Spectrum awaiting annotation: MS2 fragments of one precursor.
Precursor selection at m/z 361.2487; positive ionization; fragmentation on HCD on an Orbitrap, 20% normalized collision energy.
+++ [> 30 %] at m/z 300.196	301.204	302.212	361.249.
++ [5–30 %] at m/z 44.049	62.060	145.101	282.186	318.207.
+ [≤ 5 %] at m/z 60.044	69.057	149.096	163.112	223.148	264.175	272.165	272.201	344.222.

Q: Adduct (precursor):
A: [M+H]+
Q: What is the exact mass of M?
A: 360.2413
Q: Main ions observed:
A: 302.212 C19H28NO2+, 301.204 C19H27NO2+, 300.196 C19H26NO2+
Q: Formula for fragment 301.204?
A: C19H27NO2+
Q: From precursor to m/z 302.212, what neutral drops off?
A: C2H5NO
Q: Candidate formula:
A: C21H32N2O3
Q: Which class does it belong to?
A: Steroids and steroid derivatives / Androstane steroids
Q: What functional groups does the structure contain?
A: ketone, primary amine, steroid-type tetracycle
Q: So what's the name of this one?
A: Istaroxime
Q: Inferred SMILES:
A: CC12CCC3C(CC(=O)C4CC(=NOCCN)CCC43C)C1CCC2=O
